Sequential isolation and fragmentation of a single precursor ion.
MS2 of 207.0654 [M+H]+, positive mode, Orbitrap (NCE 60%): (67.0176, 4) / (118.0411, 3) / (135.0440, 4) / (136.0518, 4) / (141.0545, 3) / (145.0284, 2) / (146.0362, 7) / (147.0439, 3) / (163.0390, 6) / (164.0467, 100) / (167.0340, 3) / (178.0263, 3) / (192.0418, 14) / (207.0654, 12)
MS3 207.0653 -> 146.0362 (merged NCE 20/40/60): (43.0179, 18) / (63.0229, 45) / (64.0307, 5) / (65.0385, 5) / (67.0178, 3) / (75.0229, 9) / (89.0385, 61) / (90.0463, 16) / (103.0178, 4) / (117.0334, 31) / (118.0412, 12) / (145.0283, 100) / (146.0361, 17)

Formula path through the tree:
C11H11O4+ -(C2H5O2)-> C9H6O2+
{"formula": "C11H10O4", "np_class": "Polyketides / Chromanes / Chromones", "smiles": "COc1cc(O)c2c(=O)cc(C)oc2c1", "name": "Eugenin"}
